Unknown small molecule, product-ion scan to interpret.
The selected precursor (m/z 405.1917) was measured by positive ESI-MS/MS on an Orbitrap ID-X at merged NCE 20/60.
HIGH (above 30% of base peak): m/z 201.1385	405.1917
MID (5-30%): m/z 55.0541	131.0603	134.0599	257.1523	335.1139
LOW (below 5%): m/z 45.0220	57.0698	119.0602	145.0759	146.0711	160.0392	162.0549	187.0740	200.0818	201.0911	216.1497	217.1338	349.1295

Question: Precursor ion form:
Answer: [M+H]+
Question: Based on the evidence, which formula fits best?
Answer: C23H24N4O3
Question: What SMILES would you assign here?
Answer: CC1CCN(c2ccc(-c3noc(CN4C(=O)COc5ccccc54)n3)cc2)CC1
Question: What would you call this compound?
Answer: 4-({3-[4-(4-METHYLPIPERIDIN-1-YL)PHENYL]-1,2,4-OXADIAZOL-5-YL}METHYL)-3,4-DIHYDRO-2H-1,4-BENZOXAZIN-3-ONE
